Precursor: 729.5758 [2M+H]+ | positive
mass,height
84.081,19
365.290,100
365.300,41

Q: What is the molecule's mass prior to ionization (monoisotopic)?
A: 364.2838
Q: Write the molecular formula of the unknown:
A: C20H36N4O2
Q: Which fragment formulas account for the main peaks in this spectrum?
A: 365.290 C20H37N4O2+; 84.081 C5H10N+
Q: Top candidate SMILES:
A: CN(CC1CCC(NC(=O)C2CCCN2C)CC1)C(=O)C1CCCN1C
Q: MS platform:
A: Bruker timsTOF Pro 2
Q: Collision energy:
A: stepped 20/40/60 eV
Q: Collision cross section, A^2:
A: 280.7
